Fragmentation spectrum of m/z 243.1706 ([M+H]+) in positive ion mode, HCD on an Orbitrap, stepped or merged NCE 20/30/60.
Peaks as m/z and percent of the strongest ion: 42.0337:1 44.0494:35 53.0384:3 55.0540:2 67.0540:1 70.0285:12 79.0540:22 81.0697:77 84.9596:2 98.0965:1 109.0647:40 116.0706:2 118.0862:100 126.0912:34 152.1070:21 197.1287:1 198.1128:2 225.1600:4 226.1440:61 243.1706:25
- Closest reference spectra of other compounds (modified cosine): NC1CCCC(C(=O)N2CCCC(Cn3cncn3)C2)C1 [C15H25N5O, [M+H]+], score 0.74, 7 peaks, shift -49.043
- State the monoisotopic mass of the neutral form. 242.1630
- Predicted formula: C12H22N2O3
- SMILES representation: CCOC(=O)C(C)NC(=O)C1CCCC1CN
